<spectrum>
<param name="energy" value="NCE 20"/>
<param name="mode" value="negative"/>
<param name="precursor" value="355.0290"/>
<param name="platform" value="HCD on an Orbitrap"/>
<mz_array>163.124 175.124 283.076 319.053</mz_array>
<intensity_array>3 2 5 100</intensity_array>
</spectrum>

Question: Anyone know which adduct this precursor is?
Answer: [M+Cl]-
Question: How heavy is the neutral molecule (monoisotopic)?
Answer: 320.0598
Question: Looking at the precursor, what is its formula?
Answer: C12H17Cl2N2O4S-
Question: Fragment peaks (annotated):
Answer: 319.053 C12H16ClN2O4S-; 283.076 C12H15N2O4S-
Question: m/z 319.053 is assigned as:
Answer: C12H16ClN2O4S-
Question: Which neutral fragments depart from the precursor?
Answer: ClH (hydrogen chloride) to 319.053
Question: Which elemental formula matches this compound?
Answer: C12H17ClN2O4S
Question: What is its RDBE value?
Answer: 5
Question: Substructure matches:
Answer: amide, sulfonamide, piperidine, furan, aryl chloride
Question: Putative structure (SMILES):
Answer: S(N)(=O)(=O)c1cc(C(=O)N2CCCC(CC)C2)c(Cl)o1
